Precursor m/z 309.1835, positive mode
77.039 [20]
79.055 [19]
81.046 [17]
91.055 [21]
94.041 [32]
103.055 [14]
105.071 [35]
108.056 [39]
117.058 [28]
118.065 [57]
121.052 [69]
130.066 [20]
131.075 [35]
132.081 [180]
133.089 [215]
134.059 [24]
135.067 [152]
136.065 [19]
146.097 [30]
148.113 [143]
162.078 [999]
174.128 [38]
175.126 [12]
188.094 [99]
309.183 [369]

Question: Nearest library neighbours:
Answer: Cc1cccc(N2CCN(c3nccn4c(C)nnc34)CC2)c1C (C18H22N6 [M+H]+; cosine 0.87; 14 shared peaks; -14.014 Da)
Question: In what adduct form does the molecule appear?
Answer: [M+H]+
Question: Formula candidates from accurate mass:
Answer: C14H29FN2S2 (+2.0 ppm), C17H20N6 (+4.1 ppm), C9H21F5N6 (+4.7 ppm), C12H26FN4O2P (-4.9 ppm), C14H24N6S (-6.8 ppm); 23 CHNOPSFCl formulas within 10 ppm
Question: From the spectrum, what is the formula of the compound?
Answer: C17H20N6
Question: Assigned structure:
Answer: Cc1cccc(N2CCN(c3nccn4cnnc34)CC2)c1C
Question: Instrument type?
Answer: Bruker timsTOF Pro 2
Question: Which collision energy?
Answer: 20/40/60 eV combined
